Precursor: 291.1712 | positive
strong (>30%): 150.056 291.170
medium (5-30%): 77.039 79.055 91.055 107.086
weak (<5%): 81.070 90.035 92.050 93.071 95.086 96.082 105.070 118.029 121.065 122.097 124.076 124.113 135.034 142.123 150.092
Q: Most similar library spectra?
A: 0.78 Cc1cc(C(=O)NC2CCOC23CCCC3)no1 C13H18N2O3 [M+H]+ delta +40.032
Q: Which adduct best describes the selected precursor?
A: [M+H]+
Q: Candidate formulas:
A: C16H22N2O3 (+3.0 ppm), C15H27ClO3 (-3.3 ppm), C14H19FN6 (-5.5 ppm), C11H20F2N6O (-9.5 ppm); 15 CHNOPSFCl formulas within 10 ppm
Q: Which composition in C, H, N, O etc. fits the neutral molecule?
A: C16H22N2O3
Q: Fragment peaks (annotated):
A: 150.056 C8H8NO2+; 107.086 C8H11+; 79.055 C6H7+
Q: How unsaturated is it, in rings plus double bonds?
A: 7
Q: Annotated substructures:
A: amide; alcohol; methoxy; pyridine; piperidine
Q: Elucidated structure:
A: COc1ccc(CC(=O)N2CCC(O)CC23CCC3)nc1
Q: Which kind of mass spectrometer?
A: Bruker timsTOF Pro 2
Q: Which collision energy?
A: 20/40/60 eV combined
